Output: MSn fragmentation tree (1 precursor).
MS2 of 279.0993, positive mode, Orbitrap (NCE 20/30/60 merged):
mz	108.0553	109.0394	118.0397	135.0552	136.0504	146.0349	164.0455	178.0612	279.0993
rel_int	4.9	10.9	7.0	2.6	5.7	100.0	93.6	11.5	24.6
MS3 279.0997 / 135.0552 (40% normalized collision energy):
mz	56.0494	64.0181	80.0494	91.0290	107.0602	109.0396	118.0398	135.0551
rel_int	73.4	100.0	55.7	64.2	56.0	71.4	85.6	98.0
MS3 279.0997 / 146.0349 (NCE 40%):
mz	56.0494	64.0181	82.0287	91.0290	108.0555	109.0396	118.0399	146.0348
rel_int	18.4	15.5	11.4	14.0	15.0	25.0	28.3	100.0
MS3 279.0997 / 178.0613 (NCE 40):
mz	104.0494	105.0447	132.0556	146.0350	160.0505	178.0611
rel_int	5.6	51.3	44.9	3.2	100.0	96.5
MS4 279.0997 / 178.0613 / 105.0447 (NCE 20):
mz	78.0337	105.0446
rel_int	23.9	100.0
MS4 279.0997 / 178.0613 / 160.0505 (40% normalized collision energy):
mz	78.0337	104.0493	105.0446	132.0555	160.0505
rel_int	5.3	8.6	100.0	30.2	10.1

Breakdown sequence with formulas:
C14H11N6O+, minus C7H7N3 gives C7H4N3O+
- Give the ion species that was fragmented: [M+H]+
- Predicted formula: C14H10N6O
- Structure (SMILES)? O=C(Nc1ccc2cn[nH]c2c1)c1cnn2cccnc12
